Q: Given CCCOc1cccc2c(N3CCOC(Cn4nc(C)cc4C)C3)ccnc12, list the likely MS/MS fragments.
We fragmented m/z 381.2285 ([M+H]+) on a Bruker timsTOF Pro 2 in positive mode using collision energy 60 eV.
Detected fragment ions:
mz_values = [135.0926, 187.0875, 205.0979, 173.0716, 109.0769, 159.0686, 145.0531, 169.0765, 94.0659, 211.0876, 185.0715];
intensity_values = [1.000, 0.359, 0.331, 0.204, 0.121, 0.106, 0.085, 0.083, 0.067, 0.065, 0.056];
CCS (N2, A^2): 195.8
